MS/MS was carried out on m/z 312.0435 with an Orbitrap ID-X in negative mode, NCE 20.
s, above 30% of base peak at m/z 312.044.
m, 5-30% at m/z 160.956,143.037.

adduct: [M-H]-
candidate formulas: C17H12ClNO3 (+0.7 ppm), C12H9F2N3O5 (-0.8 ppm), C11H15F3NO2PS (-1.7 ppm), C9H16ClN3O5S (+2.7 ppm), C9H10F3N3O6 (-4.5 ppm); 33 CHNOPSFCl formulas within 5 ppm
formula: C17H12ClNO3
precursor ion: C17H11ClNO3-
groups: ester, benzene ring, pyridine, aryl chloride
smiles: O=C(OCc1ccc(Cl)cc1)c1cc(=O)[nH]c2ccccc12
name: 4-chlorobenzyl 2-hydroxy-4-quinolinecarboxylate
